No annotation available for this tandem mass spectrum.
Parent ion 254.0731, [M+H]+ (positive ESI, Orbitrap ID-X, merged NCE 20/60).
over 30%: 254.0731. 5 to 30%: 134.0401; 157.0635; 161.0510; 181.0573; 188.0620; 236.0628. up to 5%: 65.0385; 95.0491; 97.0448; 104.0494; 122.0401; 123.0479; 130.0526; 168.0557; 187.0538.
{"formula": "C11H9F2N3O2", "groups": "carboxylic acid, pyrazole, pyrimidine", "smiles": "O=C(O)c1cnn2c(C(F)F)cc(C3CC3)nc12", "name": "5-cyclopropyl-7-(difluoromethyl)pyrazolo[1,5-a]pyrimidine-3-carboxylic acid"}
